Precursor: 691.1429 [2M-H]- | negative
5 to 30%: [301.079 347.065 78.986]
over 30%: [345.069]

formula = C14H19ClN2O4S
precursor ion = C28H37Cl2N4O8S2-
fragments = 78.986 CH3O2S-
smiles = CC1CN(Cc2c(Cl)cccc2C(=O)O)CCN1S(C)(=O)=O
instrument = Bruker timsTOF Pro 2
collision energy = 20/40/60 eV combined
ccs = 245.9
